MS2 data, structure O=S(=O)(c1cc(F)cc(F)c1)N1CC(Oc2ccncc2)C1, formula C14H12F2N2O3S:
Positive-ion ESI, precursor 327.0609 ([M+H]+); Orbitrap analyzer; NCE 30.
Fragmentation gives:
54.034[0.12] | 55.042[0.06] |
96.044[0.05] | 127.035[0.06] |
131.030[0.04] | 141.026[0.10] |
160.987[0.18] | 168.062[0.03] |
176.982[0.98] | 194.992[0.02] |
202.997[0.06] | 232.024[1.00] |
272.019[0.20] | 327.061[0.15]
